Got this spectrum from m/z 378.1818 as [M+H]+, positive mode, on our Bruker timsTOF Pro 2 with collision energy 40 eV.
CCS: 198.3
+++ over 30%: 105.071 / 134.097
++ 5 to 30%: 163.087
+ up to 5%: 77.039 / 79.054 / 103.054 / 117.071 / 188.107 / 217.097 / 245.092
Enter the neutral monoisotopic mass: 377.1739
Precursor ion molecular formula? C22H24N3O3+
Fragment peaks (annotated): 163.087 C9H11N2O+; 134.097 C9H12N+; 105.071 C8H9+
Which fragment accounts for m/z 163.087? C9H11N2O+
From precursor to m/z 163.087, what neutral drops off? C13H13NO2
List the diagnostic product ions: 77.039 = phenyl
Molecular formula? C22H23N3O3
Unsaturation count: 13
Which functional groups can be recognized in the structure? amide; lactam; benzene ring
Structural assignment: c1cccc(CCN2CC(C(=O)Nc3ccc4c(c3)CCC(=O)N4)CC2=O)c1
Can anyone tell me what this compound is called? 5-oxo-N-(2-oxo-1,2,3,4-tetrahydroquinolin-6-yl)-1-(2-phenylethyl)pyrrolidine-3-carboxamide
